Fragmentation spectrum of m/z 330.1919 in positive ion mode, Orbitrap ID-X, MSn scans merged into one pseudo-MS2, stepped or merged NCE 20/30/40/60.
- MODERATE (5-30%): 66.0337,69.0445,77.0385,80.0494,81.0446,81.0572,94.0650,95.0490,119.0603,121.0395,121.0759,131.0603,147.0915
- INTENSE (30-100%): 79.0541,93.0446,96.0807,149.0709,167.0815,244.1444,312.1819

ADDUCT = [M+H]+
NEUTRAL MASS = 329.1852
FORMULA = C17H23N5O2
NEUTRAL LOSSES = H2O (water) to 312.1819
SMILES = O=C(NC1CC(Cn2cccn2)CC1O)c1[nH]ncc1C1CCC1
